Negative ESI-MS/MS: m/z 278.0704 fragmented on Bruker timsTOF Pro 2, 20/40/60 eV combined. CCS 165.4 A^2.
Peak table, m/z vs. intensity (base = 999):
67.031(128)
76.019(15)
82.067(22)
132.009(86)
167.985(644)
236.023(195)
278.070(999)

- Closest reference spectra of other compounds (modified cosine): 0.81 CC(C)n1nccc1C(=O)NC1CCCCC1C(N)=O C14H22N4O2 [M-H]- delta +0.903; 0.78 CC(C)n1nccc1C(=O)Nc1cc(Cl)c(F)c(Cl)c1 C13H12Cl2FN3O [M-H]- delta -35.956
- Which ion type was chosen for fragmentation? [M-H]-
- Which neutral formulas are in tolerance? C5H16Cl2FN7O (-0.2 ppm), C13H14ClN3O2 (+0.8 ppm), C8H14ClF4N3O (+5.5 ppm), C8H16F3NO4S (+8.8 ppm); 32 CHNOPSFCl formulas within 10 ppm
- Give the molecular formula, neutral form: C13H14ClN3O2
- Inferred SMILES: CC(C)n1nccc1C(=O)Nc1ccc(O)c(Cl)c1
- Can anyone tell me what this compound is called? N-(3-chloro-4-hydroxyphenyl)-1-(propan-2-yl)-1H-pyrazole-5-carboxamide
